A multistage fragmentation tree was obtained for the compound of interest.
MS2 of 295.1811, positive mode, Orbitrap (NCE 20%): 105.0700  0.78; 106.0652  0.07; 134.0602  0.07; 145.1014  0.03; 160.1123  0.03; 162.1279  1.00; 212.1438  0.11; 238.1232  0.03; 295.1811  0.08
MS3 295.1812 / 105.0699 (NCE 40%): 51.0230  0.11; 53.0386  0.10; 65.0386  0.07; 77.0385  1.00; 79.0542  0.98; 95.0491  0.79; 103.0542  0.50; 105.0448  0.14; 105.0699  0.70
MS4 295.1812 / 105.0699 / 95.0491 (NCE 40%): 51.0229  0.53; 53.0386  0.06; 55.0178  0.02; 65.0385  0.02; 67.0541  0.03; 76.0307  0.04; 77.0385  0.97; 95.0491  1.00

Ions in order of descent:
C19H23N2O+, minus C11H14N2O gives C8H9+
ADDUCT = [M+H]+
FORMULA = C19H22N2O
SMILES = Cc1ccccc1CN(C(=O)c1[nH]ccc1C1CC1)C1CC1
